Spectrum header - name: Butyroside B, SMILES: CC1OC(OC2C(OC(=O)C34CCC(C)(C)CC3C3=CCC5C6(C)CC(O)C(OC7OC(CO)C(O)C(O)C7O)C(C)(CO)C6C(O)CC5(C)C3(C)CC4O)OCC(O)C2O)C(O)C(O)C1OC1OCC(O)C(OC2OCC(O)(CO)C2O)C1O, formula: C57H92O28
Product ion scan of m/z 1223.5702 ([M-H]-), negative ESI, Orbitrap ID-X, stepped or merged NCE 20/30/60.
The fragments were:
71.0135 17
85.0292 12
113.0241 20
131.0347 30
149.0444 12
225.1124 100
469.1545 36
